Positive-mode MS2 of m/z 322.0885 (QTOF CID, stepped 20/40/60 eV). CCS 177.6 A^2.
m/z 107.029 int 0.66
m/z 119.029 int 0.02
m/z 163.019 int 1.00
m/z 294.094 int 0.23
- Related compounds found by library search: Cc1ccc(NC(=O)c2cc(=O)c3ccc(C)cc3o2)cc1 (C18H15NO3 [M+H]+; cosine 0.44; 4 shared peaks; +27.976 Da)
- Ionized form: [M+H-NH3]+
- Candidate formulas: C10H18N4O9 (+1.2 ppm), C10H22Cl2F2N4O2 (-3.0 ppm), C19H15FN2O3 (+3.3 ppm), C13H17F3N2O5 (-3.5 ppm), C16H19ClF4O (+5.1 ppm); 82 CHNOPSFCl formulas within 10 ppm
- Suggest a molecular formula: C19H15FN2O3
- RDB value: 13
- Write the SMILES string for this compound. NC(=O)C1Cc2ccccc2CN1C(=O)c1cc2cc(F)ccc2o1
